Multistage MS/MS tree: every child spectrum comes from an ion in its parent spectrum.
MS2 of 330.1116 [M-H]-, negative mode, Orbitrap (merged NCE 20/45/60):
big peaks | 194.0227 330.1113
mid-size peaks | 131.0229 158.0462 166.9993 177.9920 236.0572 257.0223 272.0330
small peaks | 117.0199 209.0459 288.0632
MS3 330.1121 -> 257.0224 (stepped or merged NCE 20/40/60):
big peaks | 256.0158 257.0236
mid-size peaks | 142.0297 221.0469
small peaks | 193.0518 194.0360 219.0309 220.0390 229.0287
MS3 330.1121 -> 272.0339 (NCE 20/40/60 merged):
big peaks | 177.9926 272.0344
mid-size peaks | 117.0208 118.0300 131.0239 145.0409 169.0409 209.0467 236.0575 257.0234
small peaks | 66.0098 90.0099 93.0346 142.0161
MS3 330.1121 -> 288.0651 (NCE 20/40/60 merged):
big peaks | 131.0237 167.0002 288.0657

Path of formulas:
C16H17ClN5O- -(C4H11N)-> C12H6ClN4O-
C16H17ClN5O- -(C4H10)-> C12H7ClN5O-
C16H17ClN5O- -(C3H6)-> C13H11ClN5O-
formula	C16H18ClN5O
smiles	COc1ccc(CNc2nc(Cl)nc3c2ncn3C(C)C)cc1
